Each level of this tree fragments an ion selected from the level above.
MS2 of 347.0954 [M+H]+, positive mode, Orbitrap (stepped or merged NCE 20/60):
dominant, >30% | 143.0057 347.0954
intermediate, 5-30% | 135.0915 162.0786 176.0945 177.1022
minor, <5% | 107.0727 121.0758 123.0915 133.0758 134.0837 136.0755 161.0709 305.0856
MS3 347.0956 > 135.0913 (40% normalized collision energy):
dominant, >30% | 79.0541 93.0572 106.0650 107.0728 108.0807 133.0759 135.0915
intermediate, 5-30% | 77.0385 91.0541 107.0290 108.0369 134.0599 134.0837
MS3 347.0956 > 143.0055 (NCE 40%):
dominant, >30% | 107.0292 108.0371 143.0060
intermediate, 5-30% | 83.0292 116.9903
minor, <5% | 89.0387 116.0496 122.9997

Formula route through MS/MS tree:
C18H17ClFN2O2+ -(C10H6ClFO2)-> C8H11N2+
C18H17ClFN2O2+ -(C11H12N2O2)-> C7H5ClF+
{"formula": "C18H16ClFN2O2", "smiles": "CN1C(=O)CCc2cc(NC(=O)Cc3c(F)cccc3Cl)ccc21", "name": "2-(2-CHLORO-6-FLUOROPHENYL)-N-(1-METHYL-2-OXO-1,2,3,4-TETRAHYDROQUINOLIN-6-YL)ACETAMIDE"}
